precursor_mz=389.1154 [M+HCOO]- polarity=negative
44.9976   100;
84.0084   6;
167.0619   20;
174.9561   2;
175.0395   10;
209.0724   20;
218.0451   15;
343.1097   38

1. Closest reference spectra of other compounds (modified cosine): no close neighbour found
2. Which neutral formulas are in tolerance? C18H17FN2O4 (-0.1 ppm), C12H23Cl2FN4O2 (-2.9 ppm), C21H16N2O3 (+3.2 ppm), C11H14F2N8O3 (+4.4 ppm), C13H27Cl2N2O2P (-4.4 ppm); 44 CHNOPSFCl formulas within 5 ppm
3. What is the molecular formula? C18H17FN2O4
4. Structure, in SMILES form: O=C(NCc1ccc(F)cc1)NCC(O)c1ccc(-c2ccco2)o1
5. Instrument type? Orbitrap ID-X
6. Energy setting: 20% (normalized)
